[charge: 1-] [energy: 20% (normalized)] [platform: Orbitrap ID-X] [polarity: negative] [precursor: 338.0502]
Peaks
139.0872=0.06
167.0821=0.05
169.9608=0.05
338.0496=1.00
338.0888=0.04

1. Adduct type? [M-H]-
2. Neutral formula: C14H18BrN3O2
3. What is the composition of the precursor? C14H17BrN3O2-
4. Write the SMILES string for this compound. NC(=O)C1CCN(CC(=O)Nc2ccc(Br)cc2)CC1
